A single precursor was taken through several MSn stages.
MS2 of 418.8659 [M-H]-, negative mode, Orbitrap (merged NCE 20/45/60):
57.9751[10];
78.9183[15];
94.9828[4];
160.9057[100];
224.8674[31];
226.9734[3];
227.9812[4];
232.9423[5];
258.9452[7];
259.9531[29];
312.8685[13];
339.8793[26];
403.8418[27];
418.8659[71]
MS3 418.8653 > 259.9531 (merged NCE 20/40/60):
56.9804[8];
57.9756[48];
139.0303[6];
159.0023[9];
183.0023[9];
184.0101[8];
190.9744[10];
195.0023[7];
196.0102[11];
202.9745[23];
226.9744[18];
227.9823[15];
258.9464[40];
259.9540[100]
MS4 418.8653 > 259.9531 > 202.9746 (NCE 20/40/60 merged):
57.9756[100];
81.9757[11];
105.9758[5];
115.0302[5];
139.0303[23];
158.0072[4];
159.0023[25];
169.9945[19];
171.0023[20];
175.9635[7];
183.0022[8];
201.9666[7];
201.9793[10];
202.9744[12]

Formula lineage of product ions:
C12H8BrN2O2S4- -(CH4BrO2S)-> C11H4N2S3-
Q: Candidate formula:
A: C12H9BrN2O2S4
Q: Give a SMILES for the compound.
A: CSc1nc2ccc(NS(=O)(=O)c3ccc(Br)s3)cc2s1
Q: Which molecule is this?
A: Cyto6H6
